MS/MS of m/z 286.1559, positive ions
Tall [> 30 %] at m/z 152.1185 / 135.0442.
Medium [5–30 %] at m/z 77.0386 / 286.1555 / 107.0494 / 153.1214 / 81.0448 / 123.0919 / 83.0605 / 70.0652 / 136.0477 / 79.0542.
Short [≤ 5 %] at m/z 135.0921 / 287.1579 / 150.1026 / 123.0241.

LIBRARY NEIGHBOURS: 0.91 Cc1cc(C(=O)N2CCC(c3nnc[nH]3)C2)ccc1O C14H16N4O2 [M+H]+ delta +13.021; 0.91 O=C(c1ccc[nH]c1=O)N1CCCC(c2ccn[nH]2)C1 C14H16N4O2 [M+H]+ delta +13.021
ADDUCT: [M+H]+
FORMULA: C16H19N3O2
PRECURSOR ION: C16H20N3O2+
FRAGMENTS: 152.1185 C8H14N3+; 135.0442 C8H7O2+; 77.0386 C6H5+
DIAGNOSTIC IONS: 77.0386 = phenyl
NAME: 5-methyl-2-[3-(1H-pyrazol-5-yl)piperidine-1-carbonyl]phenol
SMILES: Cc1ccc(C(=O)N2CCCC(c3ccn[nH]3)C2)c(O)c1
INSTRUMENT: Bruker timsTOF Pro 2
COLLISION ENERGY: 20/40/60 eV combined
CCS: 164.4
